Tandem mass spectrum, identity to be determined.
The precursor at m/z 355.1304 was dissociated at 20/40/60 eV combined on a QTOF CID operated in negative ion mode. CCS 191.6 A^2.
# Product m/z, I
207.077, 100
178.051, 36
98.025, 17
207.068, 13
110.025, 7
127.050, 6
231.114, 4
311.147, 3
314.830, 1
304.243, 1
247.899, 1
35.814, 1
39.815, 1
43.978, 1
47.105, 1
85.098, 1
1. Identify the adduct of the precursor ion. [M-H]-
2. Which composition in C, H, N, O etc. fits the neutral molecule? C19H20N2O5
3. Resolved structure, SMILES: Cc1ccc(CN2CC(C(=O)NCc3ccc(C(=O)O)o3)CC2=O)cc1
